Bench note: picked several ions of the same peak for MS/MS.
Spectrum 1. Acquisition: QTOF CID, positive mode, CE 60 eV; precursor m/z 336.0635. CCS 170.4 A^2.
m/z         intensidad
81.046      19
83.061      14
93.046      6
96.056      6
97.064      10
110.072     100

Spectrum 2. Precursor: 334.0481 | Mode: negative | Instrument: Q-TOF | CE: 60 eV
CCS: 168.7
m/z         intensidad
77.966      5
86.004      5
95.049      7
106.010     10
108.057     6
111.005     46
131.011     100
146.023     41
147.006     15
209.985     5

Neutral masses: 335.0562 from 336.0635 as [M+H]+, 335.0554 from 334.0481 as [M-H]-.
FORMULA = C12H12F3N3O3S
FRAGMENTS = from the [M+H]+ precursor, 83.061 C4H7N2+
SMILES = Cc1cc(NS(=O)(=O)c2cc(F)c(F)c(F)c2)nn1CCO
